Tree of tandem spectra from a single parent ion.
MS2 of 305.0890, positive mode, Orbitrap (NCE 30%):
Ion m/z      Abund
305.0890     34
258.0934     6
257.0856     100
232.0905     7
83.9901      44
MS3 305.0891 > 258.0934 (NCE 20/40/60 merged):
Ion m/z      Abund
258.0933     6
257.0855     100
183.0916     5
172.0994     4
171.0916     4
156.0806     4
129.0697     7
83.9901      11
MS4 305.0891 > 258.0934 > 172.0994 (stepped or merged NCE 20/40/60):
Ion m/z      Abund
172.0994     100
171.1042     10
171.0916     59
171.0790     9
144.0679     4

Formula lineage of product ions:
C14H17N4S2+ -(CH3S)-> C13H14N4S+
By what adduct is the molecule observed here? [M+H]+
Molecular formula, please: C14H16N4S2
SMILES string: CSCc1nnc2sc(CCCc3ccccc3)nn12
